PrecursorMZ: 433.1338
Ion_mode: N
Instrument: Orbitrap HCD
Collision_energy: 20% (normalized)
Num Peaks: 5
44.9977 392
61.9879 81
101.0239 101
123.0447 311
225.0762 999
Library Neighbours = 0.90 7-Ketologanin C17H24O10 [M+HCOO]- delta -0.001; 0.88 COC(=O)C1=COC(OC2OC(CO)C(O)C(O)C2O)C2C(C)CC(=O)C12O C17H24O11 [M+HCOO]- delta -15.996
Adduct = [M+HCOO]-
Candidate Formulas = C23H26Cl2O (-1.2 ppm), C8H21ClF4N8O3 (-1.4 ppm), C17H24O10 (-3.5 ppm); 66 CHNOPSFCl formulas within 5 ppm
Formula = C17H24O10
Fragments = 225.0762 C11H13O5-, 123.0447 C7H7O2-, 44.9977 CHO2-
Groups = ester; alcohol; methoxy; glycoside
Smiles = COC(=O)C1=COC(OC2OC(CO)C(O)C(O)C2O)C2C(CO)=CCC12
Name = Geniposide
Reported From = Gardenia jasminoides, Rehmannia glutinosa, Lippia alba, Eucommia ulmoides and 5 more
